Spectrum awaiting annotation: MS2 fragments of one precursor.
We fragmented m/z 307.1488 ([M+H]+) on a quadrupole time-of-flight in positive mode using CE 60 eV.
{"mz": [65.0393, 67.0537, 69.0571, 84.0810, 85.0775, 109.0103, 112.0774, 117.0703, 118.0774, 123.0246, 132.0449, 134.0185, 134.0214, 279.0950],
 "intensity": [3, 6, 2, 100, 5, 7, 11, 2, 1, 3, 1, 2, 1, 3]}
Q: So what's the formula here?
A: C16H22N2O2S
Q: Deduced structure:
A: CC(CNC(=O)CN1CCCCC1=O)Sc1ccccc1
